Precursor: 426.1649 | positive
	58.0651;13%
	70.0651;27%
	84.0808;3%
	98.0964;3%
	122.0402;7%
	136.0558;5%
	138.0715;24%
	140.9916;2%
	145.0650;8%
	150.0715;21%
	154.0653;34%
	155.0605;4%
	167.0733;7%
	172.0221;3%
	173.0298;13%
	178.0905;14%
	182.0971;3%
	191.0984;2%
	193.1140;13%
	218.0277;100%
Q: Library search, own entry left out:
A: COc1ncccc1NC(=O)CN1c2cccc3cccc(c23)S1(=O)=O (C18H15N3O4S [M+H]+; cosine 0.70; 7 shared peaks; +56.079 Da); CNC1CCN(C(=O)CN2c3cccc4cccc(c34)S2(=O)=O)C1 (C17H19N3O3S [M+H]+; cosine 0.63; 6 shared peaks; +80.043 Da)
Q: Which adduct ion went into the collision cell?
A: [M+H]+
Q: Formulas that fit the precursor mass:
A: C23H24FN3O2S (+0.7 ppm), C21H26F2NO4P (+2.1 ppm), C11H27F3N7O3PS (-2.2 ppm), C22H23N3O6 (-2.5 ppm); 87 CHNOPSFCl formulas within 5 ppm
Q: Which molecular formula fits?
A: C23H24FN3O2S
Q: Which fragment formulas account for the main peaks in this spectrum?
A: 218.0277 C11H8NO2S+; 154.0653 C11H8N+; 150.0715 C9H9FN+; 138.0715 C8H9FN+; 70.0651 C4H8N+
Q: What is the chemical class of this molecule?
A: Naphthalene sulfonic acids and derivatives
Q: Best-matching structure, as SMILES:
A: O=S1(=O)c2cccc3cccc(c23)N1CCCN1CCN(c2ccc(F)cc2)CC1
Q: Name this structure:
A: Fananserin
Q: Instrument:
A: Orbitrap ID-X
Q: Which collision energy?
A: 60% (normalized)
